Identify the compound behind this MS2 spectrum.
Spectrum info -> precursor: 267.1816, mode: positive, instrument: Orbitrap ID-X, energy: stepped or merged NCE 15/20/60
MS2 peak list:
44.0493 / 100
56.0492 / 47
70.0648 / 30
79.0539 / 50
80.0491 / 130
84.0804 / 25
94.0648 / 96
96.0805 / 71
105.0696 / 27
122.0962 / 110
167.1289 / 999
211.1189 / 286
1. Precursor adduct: [M+H]+
2. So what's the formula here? C13H22N4O2
3. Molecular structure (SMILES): CC(C)(C)OC(=O)N1CCCCC(c2cn[nH]n2)C1
